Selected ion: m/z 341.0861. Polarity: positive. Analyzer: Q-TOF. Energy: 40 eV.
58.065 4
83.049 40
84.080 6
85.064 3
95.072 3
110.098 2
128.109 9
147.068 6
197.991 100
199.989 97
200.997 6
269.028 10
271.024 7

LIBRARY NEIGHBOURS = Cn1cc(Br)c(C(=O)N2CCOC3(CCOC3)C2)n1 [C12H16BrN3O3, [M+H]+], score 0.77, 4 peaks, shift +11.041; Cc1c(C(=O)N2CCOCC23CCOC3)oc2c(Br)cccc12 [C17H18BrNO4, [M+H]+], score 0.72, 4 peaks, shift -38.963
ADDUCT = [M+H]+
FORMULA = C15H21BrN2O2
FRAGMENTS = 269.028 C11H14BrN2O+; 197.991 C8H9BrN+; 147.068 C9H9NO+; 128.109 C7H14NO+; 84.080 C5H10N+; 83.049 C5H7O+; 58.065 C3H8N+
RDBE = 6
GROUPS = amide, tertiary amine, benzene ring, aryl bromide
SMILES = Cc1cc(Br)ccc1NC(=O)CN(C)CC1CCOC1
